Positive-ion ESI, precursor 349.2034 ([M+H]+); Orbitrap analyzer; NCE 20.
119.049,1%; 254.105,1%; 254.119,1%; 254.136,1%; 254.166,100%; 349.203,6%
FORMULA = C21H24N4O
RDBE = 12
SMILES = Cc1cc(C)c2ccc(N3CCCC(COc4ccncc4)C3)nc2n1
